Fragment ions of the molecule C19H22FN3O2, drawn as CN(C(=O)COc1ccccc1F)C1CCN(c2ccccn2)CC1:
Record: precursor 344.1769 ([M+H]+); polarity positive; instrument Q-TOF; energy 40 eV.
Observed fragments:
major [over 30%]: [107.0610]
moderate [5 to 30%]: [78.0338 [C5H4N+] 133.0767 161.1080]
minor [up to 5%]: [121.0765 [C7H9N2+] 146.0844 [C9H10N2+]]
CCS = 175.8
